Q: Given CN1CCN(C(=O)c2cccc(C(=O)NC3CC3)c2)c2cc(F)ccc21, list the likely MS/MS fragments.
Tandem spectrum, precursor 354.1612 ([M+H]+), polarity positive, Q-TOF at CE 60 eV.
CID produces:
```text
(115.055, 100) "C9H7+"
(104.026, 79)
(132.045, 61)
(76.031, 43)
(117.058, 36) "C8H7N+"
(77.039, 23) "C6H5+"
(165.083, 22) "C9H10FN2+"
(91.054, 22) "C7H7+"
(104.050, 19)
(151.067, 15) "C8H8FN2+"
(75.024, 13)
(130.066, 12)
(117.070, 11) "C9H9+"
(145.053, 9) "C9H7NO+"
(105.071, 9)
(166.091, 9) "C9H11FN2+"
```
